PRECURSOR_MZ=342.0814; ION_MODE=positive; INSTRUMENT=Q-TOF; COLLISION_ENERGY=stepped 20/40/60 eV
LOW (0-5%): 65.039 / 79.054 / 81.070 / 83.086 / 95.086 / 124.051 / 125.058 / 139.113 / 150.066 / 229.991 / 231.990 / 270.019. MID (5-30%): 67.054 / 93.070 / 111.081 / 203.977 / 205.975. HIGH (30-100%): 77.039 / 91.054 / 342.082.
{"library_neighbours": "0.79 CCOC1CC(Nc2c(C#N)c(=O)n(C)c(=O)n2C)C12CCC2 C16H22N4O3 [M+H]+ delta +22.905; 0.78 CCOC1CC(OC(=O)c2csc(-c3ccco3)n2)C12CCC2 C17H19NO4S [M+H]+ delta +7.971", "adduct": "[M+H]+", "formula": "C14H20BrN3O2", "precursor_ion": "C14H21BrN3O2+", "fragments": "203.977 C5H7BrN3O+; 93.070 C7H9+; 91.054 C7H7+; 77.039 C6H5+; 67.054 C5H7+", "rdbe": "6", "smiles": "n1cc(NC2CC(OCC)C23CCC3)c(Br)c(=O)n1C"}
